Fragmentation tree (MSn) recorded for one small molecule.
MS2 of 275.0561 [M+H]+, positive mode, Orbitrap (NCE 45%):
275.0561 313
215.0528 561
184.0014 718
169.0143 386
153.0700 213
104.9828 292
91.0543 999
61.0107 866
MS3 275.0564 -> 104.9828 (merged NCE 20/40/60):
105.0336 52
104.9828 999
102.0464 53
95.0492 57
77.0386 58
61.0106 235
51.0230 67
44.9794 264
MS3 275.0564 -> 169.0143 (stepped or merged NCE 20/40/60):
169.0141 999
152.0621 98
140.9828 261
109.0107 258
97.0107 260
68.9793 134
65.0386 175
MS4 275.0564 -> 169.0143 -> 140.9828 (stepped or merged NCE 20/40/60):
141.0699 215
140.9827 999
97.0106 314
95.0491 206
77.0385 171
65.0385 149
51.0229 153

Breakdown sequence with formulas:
C15H15OS2+ -(C12H10O)-> C3H5S2+
C15H15OS2+ -(C7H6O)-> C8H9S2+ -(C2H4)-> C6H5S2+
- Which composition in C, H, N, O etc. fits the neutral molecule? C15H14OS2
- In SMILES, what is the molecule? O=C1C(=Cc2ccccc2)CCC1=C1SCCS1
